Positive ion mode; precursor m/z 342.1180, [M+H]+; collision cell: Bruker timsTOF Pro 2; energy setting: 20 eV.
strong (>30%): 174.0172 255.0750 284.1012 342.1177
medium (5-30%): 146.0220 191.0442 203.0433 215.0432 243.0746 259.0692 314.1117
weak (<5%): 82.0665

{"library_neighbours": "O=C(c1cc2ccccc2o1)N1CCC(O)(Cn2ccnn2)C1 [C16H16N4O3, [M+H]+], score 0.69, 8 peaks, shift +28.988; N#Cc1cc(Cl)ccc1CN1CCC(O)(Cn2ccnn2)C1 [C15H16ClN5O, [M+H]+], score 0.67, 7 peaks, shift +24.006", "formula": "C14H14F3N5O2", "fragments": "255.0750 C12H10F3N2O+, 243.0746 C11H10F3N2O+, 203.0433 C8H6F3N2O+, 191.0442 C7H6F3N2O+, 174.0172 C7H3F3NO+", "smiles": "O=C(c1ccc(C(F)(F)F)cn1)N1CCC(O)(Cn2ccnn2)C1"}
